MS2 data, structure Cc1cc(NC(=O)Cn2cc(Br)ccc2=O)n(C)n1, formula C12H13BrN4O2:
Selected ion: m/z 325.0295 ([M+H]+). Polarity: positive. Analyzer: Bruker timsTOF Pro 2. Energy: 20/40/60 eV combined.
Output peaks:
mz,intensity,formula
325.029,5,C12H14BrN4O2+
213.950,14,C7H5BrNO2+
185.956,12,C6H5BrNO+
157.961,12,C5H5BrN+
112.088,100,C5H10N3+
97.064,6,
95.061,4,C5H7N2+
79.042,6,C5H5N+
78.034,5,C5H4N+
CCS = 166.2
